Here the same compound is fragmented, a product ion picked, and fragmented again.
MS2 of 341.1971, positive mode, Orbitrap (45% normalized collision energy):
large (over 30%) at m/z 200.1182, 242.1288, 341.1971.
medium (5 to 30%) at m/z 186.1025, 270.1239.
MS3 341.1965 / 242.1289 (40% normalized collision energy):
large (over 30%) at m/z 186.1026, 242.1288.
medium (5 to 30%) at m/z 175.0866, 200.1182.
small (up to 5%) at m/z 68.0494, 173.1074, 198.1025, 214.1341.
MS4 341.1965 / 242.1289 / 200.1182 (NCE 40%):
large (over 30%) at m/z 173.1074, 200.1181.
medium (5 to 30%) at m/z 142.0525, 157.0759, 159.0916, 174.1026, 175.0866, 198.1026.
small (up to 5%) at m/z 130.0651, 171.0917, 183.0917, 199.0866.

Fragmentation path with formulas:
C19H25N4O2+, minus C5H9NO gives C14H16N3O+, minus C2H2O gives C12H14N3+
ADDUCT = [M+H]+
FORMULA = C19H24N4O2
SMILES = Cc1cc(C)c2ccc(N3CCOC(C(=O)N4CCCC4)C3)nc2n1
